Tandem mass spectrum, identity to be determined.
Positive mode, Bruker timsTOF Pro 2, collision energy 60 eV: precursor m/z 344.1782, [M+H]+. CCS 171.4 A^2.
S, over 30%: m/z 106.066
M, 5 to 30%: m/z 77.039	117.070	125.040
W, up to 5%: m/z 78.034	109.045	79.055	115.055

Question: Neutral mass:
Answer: 343.1696
Question: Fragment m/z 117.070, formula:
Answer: C9H9+
Question: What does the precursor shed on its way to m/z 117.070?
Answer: C10H14FN3O2
Question: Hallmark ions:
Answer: 109.045 = fluorobenzyl; 77.039 = phenyl
Question: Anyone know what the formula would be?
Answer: C19H22FN3O2
Question: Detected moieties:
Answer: urea, benzene ring, pyridine, aryl fluoride
Question: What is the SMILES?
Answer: c1cc(CCN(C)C(=O)NC2CCCOc3c(F)cccc32)ccn1
Question: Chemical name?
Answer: 1-(9-fluoro-2,3,4,5-tetrahydro-1-benzoxepin-5-yl)-3-methyl-3-[2-(pyridin-4-yl)ethyl]urea
